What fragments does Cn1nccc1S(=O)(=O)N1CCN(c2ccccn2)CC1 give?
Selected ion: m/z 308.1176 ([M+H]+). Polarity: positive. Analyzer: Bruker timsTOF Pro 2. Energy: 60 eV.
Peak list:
intense (over 30%): 78.0344; 95.0612; 107.0613; 121.0771. moderate (5 to 30%): 80.0496; 94.0533; 119.0613; 133.0770. faint (up to 5%): 67.0421; 94.0658.
CCS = 165.3
